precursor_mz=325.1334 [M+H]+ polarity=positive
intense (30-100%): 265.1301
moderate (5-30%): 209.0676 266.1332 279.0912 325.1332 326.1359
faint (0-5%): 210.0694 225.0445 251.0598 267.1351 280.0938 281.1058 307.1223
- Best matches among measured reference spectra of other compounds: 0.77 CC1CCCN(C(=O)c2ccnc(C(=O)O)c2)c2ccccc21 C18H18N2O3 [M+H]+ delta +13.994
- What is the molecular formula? C14H20N4O3S
- Canonical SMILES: Cc1nc(SCCO)c2c(=O)n(C)c(=O)n(CC(C)C)c2n1
- Instrument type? Bruker timsTOF Pro 2
- CE: 20 eV
- Collision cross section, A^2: 173.7
